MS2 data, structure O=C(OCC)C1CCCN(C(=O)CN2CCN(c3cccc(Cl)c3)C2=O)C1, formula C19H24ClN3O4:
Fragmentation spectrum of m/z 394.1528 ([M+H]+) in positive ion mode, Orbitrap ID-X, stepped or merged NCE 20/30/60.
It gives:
56.0492 141 C3H6N+
158.1173 21 C8H16NO2+
164.0260 24 C9H7ClN+
181.0526 28 C9H10ClN2+
209.0476 999 C10H10ClN2O+
237.0425 474 C11H10ClN2O2+
394.1525 136 C19H25ClN3O4+
